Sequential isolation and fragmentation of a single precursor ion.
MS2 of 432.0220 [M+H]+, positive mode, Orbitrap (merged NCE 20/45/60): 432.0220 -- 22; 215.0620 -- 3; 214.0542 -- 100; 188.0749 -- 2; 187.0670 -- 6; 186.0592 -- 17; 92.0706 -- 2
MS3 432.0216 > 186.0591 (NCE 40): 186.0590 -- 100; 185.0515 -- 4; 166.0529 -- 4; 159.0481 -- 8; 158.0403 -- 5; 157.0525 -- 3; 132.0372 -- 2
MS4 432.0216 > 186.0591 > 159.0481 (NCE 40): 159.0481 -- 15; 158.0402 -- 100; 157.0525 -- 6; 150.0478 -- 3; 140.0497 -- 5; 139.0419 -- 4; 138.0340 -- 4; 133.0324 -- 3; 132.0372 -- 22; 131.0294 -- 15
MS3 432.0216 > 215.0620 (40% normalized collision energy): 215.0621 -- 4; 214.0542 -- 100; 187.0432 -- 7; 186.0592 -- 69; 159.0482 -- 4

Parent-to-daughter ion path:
C15H16FIN3O3+ -(C4H9INO3)-> C11H7FN2+ -(CHN)-> C10H6FN+
C15H16FIN3O3+ -(C3H8INO2)-> C12H8FN2O+
1. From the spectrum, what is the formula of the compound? C15H15FIN3O3
2. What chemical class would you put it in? Pyridinecarboxylic acids and derivatives
3. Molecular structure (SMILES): O=C(NCC(O)CO)c1ccncc1Nc1ccc(I)cc1F
4. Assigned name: Pimasertib
